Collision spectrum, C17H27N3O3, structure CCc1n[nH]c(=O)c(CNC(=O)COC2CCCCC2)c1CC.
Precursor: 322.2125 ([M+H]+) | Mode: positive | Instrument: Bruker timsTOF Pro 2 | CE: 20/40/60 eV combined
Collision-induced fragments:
s (> 30 %):
240.134 [C11H18N3O3+]; 165.103 [C9H13N2O+]; 137.108 [C8H13N2+]
m (5–30 %):
322.213 [C17H28N3O3+]; 182.129 [C9H16N3O+]; 109.077 [C6H9N2+]
w (≤ 5 %):
222.124 [C11H16N3O2+]; 163.087 [C9H11N2O+]; 137.072 [C7H9N2O+]; 110.061 [C6H8NO+]; 95.050 [C6H7O+]; 94.066 [C6H8N+]; 92.050 [C6H6N+]; 83.086 [C6H11+]; 82.065 [C5H8N+]; 67.054 [C5H7+]
Ion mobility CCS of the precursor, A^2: 183.5
